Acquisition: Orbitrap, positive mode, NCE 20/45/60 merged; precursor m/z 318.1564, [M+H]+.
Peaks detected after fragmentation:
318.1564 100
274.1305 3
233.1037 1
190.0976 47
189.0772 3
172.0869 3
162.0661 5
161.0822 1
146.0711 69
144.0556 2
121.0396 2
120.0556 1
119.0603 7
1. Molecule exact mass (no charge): 317.1488
2. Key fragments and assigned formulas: 119.0603 C7H7N2+
3. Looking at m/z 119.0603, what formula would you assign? C7H7N2+
4. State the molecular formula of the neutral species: C15H19N5O3
5. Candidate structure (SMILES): CC(C)NC(=O)c1nc(-c2ccnc(N3CCOCC3)c2)no1
6. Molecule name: 3-[2-(MORPHOLIN-4-YL)PYRIDIN-4-YL]-N-(PROPAN-2-YL)-1,2,4-OXADIAZOLE-5-CARBOXAMIDE
